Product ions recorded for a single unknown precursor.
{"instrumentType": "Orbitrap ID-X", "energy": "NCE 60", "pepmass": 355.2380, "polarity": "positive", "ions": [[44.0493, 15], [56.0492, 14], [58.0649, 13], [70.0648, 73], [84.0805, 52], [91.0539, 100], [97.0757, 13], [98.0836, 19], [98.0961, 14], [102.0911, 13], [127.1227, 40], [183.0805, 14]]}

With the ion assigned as [M+H]+, the free molecule has mass 355.2380 - 1.0073 = 354.2307.
Only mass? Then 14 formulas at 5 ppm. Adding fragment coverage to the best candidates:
C22H30N2O2 0.0 ppm, 100%
C17H31ClN6 +2.4 ppm, 97%
C19H31FN2O3 -3.2 ppm, 96%
C15H27FN8O +4.3 ppm, 96%
m/z 102.0911 unexplained by C17H31ClN6; explained by C22H30N2O2 as C5H12NO+.
Best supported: C22H30N2O2, mass error 0.0 ppm, RDBE 9.
Peak-by-peak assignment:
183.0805 C13H11O+, loss of C9H20N2O
127.1227 C7H15N2+, loss of C15H16O2
98.0961 C6H12N+, loss of C16H19NO2
98.0836 C5H10N2+, loss of C17H21O2
91.0539 C7H7+, loss of C15H24N2O2
84.0805 C5H10N+, loss of C17H21NO2
70.0648 C4H8N+, loss of C18H23NO2
56.0492 C3H6N+, loss of C19H25NO2
44.0493 C2H6N+, loss of C20H25NO2
Structural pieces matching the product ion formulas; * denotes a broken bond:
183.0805 *COc1ccccc1-c1ccccc1
This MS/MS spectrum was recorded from c1ccc(OCCCN2CCN(CCCO)CC2)c(-c2ccccc2)c1, which has the formula C22H30N2O2.
